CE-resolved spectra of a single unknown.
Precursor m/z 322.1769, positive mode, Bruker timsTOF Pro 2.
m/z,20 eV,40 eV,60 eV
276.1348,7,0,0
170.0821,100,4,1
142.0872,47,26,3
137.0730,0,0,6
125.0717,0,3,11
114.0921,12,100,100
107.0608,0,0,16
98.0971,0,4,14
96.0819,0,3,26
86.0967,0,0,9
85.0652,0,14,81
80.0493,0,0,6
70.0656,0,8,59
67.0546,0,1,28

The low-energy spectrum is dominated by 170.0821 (C8H12NO3+), the high-energy spectrum by 114.0921 (C6H12NO+).
ADDUCT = [M+H]+
FRAGMENTS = 170.0821 C8H12NO3+, 142.0872 C7H12NO2+, 125.0717 C6H9N2O+, 114.0921 C6H12NO+, 107.0608 C6H7N2+, 98.0971 C6H12N+, 96.0819 C6H10N+, 85.0652 C5H9O+
FORMULA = C16H23N3O4
SMILES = CCOc1ncc(C)cc1NC(=O)CN1CCCCC(O)C1=O
